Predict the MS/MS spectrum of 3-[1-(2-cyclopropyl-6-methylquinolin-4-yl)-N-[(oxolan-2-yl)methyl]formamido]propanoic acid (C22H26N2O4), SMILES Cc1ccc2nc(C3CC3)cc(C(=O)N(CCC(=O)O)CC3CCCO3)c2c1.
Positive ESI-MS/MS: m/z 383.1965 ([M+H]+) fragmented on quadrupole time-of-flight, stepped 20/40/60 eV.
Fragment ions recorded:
142.0660:0.022 "C10H8N+",167.0741:0.077 "C12H9N+",168.0814:0.034 "C12H10N+",182.0969:0.148 "C13H12N+",183.1050:0.194 "C13H13N+",184.1129:0.223 "C13H14N+",210.0948:0.087,311.1770:0.040 "C19H23N2O2+",383.1989:1.000 "C22H27N2O4+"
